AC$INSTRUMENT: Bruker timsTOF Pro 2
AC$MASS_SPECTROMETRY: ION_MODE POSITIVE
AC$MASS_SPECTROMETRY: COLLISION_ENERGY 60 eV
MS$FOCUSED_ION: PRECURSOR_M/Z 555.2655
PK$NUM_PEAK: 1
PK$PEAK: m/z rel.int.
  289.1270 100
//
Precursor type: [2M+Na]+
What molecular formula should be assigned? C12H18N4O3
Annotate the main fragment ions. 289.1270 C12H18N4NaO3+
